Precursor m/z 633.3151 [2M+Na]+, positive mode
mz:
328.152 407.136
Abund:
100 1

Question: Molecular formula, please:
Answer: C17H23NO4
Question: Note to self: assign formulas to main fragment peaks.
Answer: 328.152 C17H23NNaO4+
Question: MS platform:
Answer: Bruker timsTOF Pro 2
Question: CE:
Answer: 40 eV
Question: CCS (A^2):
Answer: 249.4
